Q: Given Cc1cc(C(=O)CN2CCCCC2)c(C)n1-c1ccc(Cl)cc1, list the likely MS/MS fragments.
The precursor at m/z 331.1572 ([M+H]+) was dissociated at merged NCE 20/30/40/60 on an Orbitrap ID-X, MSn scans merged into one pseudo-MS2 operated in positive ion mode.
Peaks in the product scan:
data:
  98.096: 100
  55.054: 17
  42.034: 10
  70.065: 9
  331.157: 9
  41.039: 9
  69.070: 4
  44.050: 3
